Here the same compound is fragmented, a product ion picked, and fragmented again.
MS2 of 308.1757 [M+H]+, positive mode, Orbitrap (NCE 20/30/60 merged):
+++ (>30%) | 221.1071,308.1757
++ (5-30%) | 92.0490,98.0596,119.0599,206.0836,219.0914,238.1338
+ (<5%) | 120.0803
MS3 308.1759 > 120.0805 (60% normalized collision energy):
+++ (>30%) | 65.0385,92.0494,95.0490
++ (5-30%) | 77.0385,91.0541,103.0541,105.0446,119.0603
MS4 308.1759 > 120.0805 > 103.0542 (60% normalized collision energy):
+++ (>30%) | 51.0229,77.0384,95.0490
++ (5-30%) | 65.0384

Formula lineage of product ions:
C19H22N3O+ -(C11H12N2O)-> C8H10N+ -(H3N)-> C8H7+
What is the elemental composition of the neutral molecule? C19H21N3O
Assigned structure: CC(C)C(=O)NC(Cc1ccccc1)c1nc2ccccc2[nH]1
